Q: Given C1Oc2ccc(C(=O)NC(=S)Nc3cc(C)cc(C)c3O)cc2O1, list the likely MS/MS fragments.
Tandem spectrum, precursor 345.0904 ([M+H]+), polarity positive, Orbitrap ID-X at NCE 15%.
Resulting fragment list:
strong (>30%): 149.023
medium (5-30%): 345.090 166.050 138.091
weak (<5%): 286.107 180.048
